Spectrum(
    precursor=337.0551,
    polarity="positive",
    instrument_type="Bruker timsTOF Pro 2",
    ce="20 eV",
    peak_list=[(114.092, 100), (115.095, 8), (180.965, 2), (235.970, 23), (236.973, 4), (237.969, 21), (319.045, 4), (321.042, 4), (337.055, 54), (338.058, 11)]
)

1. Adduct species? [M+H]+
2. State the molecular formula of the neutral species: C15H17BrN2O2
3. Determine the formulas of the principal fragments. 319.045 C15H16BrN2O+, 235.970 C10H7BrNO+, 114.092 C6H12NO+
4. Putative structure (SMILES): OC1CCCN(Cc2ncc(-c3ccccc3Br)o2)C1
